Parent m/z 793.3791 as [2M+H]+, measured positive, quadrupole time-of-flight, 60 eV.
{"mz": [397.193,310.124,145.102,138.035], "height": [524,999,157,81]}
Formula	C23H25FN2O3
Fragments	397.193 C23H26FN2O3+; 310.124 C19H17FNO2+; 145.102 C11H13+
Smiles	CC1(C(=O)Nc2ccc(C(=O)N3CCOCC3)c(F)c2)CCCc2ccccc21
